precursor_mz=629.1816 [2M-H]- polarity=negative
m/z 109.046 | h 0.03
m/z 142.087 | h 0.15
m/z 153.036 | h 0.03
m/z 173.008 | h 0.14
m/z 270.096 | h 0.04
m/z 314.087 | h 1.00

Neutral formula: C14H18FNO4S
Formula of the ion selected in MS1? C28H35F2N2O8S2-
Give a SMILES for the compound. CC1CCCN(S(=O)(=O)Cc2cccc(F)c2)C1C(=O)O
Instrument: Bruker timsTOF Pro 2
CE: 40 eV
CCS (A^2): 236.6
